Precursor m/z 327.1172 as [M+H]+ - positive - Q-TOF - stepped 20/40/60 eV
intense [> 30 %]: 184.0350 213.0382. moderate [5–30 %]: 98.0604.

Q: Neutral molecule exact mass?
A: 326.1089
Q: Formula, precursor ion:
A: C18H19N2O2S+
Q: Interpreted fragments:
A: 213.0382 C13H9OS+; 184.0350 C12H8S+; 98.0604 C5H8NO+
Q: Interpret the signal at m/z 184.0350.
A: C12H8S+
Q: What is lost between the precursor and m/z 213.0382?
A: C5H10N2O
Q: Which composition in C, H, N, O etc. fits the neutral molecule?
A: C18H18N2O2S
Q: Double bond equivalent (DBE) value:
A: 11
Q: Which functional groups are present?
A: amide; lactam; benzene ring
Q: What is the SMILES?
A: CN1CC(NC(=O)c2ccccc2Sc2ccccc2)CC1=O
